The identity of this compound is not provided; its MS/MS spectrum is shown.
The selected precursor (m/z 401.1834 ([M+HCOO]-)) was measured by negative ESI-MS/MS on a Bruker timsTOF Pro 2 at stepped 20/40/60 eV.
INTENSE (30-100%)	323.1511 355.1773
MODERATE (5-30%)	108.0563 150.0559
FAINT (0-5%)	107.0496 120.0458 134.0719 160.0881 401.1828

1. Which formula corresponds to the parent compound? C19H24N4O3
2. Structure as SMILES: COC1CC(CNC(=O)c2cccc(CO)c2)N(c2cc(C)ncn2)C1
